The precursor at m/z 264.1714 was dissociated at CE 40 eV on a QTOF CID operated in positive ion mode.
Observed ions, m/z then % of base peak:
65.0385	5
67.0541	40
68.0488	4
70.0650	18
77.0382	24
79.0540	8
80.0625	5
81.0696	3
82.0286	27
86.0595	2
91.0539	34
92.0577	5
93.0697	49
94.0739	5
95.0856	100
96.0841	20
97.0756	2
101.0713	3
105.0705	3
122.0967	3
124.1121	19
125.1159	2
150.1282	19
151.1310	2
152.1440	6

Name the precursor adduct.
[M+H]+
Determine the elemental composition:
C14H21N3O2
What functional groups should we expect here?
tertiary amine
Structure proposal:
Cc1noc(COC2CN(CC3CC=CCC3)C2)n1
